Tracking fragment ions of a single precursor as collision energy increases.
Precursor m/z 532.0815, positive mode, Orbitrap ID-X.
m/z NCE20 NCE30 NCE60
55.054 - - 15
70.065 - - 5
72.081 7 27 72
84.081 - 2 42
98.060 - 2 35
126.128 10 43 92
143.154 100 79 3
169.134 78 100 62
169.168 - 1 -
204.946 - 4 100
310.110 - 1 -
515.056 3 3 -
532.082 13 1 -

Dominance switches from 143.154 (C8H19N2+) to 204.946 (C7H4BrF2+) across the collision energy range.
{"adduct": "[M+H]+", "fragments": "204.946 C7H4BrF2+; 169.134 C9H17N2O+; 143.154 C8H19N2+; 126.128 C8H16N+; 98.060 C5H8NO+; 84.081 C5H10N+; 72.081 C4H10N+; 55.054 C4H7+", "formula": "C20H24BrF2N5O3S", "smiles": "NC(=O)c1c(OCc2c(F)cc(Br)cc2F)nsc1NC(=O)NCCCCN1CCCC1"}
